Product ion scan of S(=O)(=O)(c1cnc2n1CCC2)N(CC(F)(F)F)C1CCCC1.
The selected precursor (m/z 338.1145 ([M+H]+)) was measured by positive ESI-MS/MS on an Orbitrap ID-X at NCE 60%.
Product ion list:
strong (>30%): 68.049 95.060 107.060 123.055 189.033
medium (5-30%): 41.038 69.070 80.049 127.032
weak (<5%): 52.018 53.038 67.041 88.021 115.032
